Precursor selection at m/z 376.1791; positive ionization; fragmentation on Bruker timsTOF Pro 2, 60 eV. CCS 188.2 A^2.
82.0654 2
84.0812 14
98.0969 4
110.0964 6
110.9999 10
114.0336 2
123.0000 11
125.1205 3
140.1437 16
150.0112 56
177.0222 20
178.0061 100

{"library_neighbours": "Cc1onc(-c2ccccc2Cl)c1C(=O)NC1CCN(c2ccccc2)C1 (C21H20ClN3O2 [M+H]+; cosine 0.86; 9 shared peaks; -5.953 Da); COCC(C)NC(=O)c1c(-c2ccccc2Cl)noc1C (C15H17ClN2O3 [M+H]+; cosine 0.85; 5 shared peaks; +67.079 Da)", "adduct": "[M+H]+", "neutral_mass": "375.1714", "candidate_formulas": "C20H26ClN3O2 (+1.2 ppm), C11H30N5O5PS (+3.5 ppm), C13H20F3N9O (-6.6 ppm), C15H28F3NO4S (+7.2 ppm), C13H31ClN3O5P (+7.6 ppm); 72 CHNOPSFCl formulas within 10 ppm", "formula": "C20H26ClN3O2", "smiles": "Cc1onc(-c2ccccc2Cl)c1C(=O)NC1CCN(CC(C)C)CC1"}
